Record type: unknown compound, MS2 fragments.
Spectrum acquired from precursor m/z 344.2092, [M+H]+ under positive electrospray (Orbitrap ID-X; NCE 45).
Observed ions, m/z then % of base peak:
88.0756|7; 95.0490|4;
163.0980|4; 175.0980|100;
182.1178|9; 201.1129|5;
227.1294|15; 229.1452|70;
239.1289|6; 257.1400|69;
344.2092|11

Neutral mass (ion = [M+H]+): 344.2092 - 1.0073 = 343.2019 Da.
Got 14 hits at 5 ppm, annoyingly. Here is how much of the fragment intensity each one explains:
C10H27ClFN9O +2.4 ppm, 26%
C9H27FN9O2P +2.9 ppm, 97%
C18H25N5O2 +3.2 ppm, 100%
C14H30FNO7 +3.8 ppm, 33%
C18H33NOS2 +4.6 ppm, 28%
Best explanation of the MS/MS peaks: C18H25N5O2 (+3.2 ppm, RDBE 9).
Can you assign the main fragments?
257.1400 C14H17N4O+, loss of morpholine (C4H9NO)
239.1289 C14H15N4+, loss of C4H11NO2
229.1452 C13H17N4+, loss of C5H9NO2
227.1294 C13H15N4+, loss of C5H11NO2
201.1129 C11H13N4+, loss of C7H13NO2
182.1178 C10H16NO2+, loss of C8H10N4
175.0980 C9H11N4+, loss of C9H15NO2
163.0980 C8H11N4+, loss of C10H15NO2
88.0756 C4H10NO+, loss of C14H16N4O
Here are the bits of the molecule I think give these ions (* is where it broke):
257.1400 *C(=O)C1CCN(c2ncnc3[nH]cc(CC)c23)CC1
229.1452 *C1CCN(c2ncnc3[nH]cc(CC)c23)CC1
227.1294 *C1CCN(c2ncnc3[nH]cc(CC)c23)CC1
182.1178 *CCC(CC*)C(=O)N1CCOCC1
Confirmed: CCc1c[nH]c2ncnc(N3CCC(C(=O)N4CCOCC4)CC3)c12 (C18H25N5O2).
